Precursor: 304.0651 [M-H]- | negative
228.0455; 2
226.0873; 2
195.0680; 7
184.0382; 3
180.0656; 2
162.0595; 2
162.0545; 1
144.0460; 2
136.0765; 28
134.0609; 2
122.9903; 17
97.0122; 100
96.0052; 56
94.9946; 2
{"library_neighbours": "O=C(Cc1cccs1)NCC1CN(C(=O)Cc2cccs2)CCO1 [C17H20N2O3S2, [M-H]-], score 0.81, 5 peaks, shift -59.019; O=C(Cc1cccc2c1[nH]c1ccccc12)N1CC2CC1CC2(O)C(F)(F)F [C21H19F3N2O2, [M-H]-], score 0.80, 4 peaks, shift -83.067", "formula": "C15H15NO4S", "fragments": "136.0765 C8H10NO-, 122.9903 C6H3OS-, 97.0122 C5H5S-, 96.0052 C5H4S-", "smiles": "COCc1cc(NC(=O)Cc2cccs2)cc(C(=O)O)c1", "name": "3-(methoxymethyl)-5-[2-(thiophen-2-yl)acetamido]benzoic acid", "instrument": "Bruker timsTOF Pro 2", "collision_energy": "40 eV", "ccs": "177.2"}
